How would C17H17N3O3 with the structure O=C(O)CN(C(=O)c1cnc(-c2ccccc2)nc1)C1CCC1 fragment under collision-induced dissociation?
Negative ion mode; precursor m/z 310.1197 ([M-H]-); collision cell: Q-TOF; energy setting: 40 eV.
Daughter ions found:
- strong [over 30%]: 155.0612 [C10H7N2-]
- medium [5 to 30%]: 210.1032 [C13H12N3-], 236.0820 [C14H10N3O-]
- weak [up to 5%]: 82.0290 [C4H4NO-], 169.0770, 209.0598, 211.0877, 220.0872 [C14H10N3-], 238.0983 [C14H12N3O-]
